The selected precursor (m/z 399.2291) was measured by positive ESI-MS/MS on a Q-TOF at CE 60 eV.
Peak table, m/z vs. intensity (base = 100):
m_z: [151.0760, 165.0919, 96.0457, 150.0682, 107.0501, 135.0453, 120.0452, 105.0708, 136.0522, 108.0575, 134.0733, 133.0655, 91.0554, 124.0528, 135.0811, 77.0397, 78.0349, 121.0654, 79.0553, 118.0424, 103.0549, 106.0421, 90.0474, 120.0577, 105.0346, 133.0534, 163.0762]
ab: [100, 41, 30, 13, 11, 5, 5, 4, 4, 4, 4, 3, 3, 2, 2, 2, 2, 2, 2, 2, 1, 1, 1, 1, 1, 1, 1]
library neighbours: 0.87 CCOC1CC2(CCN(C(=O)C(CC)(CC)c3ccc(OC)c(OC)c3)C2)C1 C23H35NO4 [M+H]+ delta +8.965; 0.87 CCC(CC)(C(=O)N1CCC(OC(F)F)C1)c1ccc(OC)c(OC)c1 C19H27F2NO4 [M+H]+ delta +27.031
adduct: [M+H]+
candidate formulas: C22H35ClO4 (-1.4 ppm), C23H30N2O4 (+3.2 ppm), C23H30F4O (-3.7 ppm); 67 CHNOPSFCl formulas within 10 ppm
formula: C23H30N2O4
smiles: COc1ccc(C(CC)(CC)C(=O)N2CCC(Oc3cccnc3)C2)cc1OC
